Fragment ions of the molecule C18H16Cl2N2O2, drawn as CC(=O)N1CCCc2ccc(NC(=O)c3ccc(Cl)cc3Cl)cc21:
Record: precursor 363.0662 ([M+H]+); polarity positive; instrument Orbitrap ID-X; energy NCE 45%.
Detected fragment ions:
- 122.0598; 318
- 132.0805; 370
- 150.0911; 911
- 172.9555; 816
- 293.0244; 572
- 303.0452; 198
- 321.0554; 999
- 345.0552; 337
